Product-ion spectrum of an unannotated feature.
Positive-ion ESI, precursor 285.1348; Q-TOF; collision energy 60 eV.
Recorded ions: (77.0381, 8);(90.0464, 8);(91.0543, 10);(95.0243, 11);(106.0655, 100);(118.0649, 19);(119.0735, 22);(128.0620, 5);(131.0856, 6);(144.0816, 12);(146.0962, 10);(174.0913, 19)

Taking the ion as [M+H]+, the neutral mass is 285.1348 - 1.0073 = 284.1275 Da.
Neutral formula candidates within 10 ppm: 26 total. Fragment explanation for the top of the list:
C15H16N4O2 +0.7 ppm, 100%
C12H17FN4O3 -3.3 ppm, 100%
C10H17ClN8 +3.7 ppm, 100%
C13H21N2O3P -5.1 ppm, 100%
The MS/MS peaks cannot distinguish C15H16N4O2 from C10H17ClN8. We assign C15H16N4O2 (+0.7 ppm error, RDBE 10).
Going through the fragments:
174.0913 C11H12NO+, loss of C4H5N3O
146.0962 C10H12N+, loss of C5H5N3O2
144.0816 C10H10N+, loss of C5H7N3O2
119.0735 C8H9N+, loss of C7H8N3O2
118.0649 C8H8N+, loss of C7H9N3O2
106.0655 C7H8N+, loss of C8H9N3O2
95.0243 C4H3N2O+, loss of C11H14N2O
Taken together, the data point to N-{[4-(2-oxopyrrolidin-1-yl)phenyl]methyl}-1H-pyrazole-3-carboxamide (C15H16N4O2; O=C(NCc1ccc(N2CCCC2=O)cc1)c1cc[nH]n1).
